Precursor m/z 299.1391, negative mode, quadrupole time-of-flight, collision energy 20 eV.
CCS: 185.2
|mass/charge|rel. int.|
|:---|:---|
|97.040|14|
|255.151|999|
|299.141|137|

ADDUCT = [M-H]-
FORMULA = C17H20N2O3
SMILES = c1cc(C)ccc1C1CCCCN1Cc1nc(C(=O)O)co1
NAME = 2-{[2-(4-methylphenyl)piperidin-1-yl]methyl}-1,3-oxazole-4-carboxylic acid
